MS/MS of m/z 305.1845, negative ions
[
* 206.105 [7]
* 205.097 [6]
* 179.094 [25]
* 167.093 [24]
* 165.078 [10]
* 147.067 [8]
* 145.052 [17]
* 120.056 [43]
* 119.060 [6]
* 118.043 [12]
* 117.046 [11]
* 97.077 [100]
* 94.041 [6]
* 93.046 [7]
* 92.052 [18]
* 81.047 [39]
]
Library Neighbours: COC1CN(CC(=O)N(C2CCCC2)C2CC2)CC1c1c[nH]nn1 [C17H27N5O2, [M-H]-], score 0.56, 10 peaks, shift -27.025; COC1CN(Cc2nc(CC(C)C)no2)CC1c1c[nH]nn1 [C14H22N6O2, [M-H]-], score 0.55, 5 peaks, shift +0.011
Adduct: [M-H]-
Candidate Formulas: C13H22N8O (+0.4 ppm), C18H24F2N2 (+3.3 ppm), C11H27N6O2P (-5.0 ppm), C15H31ClN2S (+7.0 ppm); 14 CHNOPSFCl formulas within 10 ppm
Formula: C13H22N8O
Precursor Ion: C13H21N8O-
Smiles: COC1CN(Cc2nnnn2C(C)(C)C)CC1c1c[nH]nn1
Name: 1-tert-butyl-5-{[(3S,4S)-3-methoxy-4-(1H-1,2,3-triazol-4-yl)pyrrolidin-1-yl]methyl}-1H-1,2,3,4-tetrazole
Instrument: Bruker timsTOF Pro 2
Collision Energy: 40 eV
Ccs: 172.6
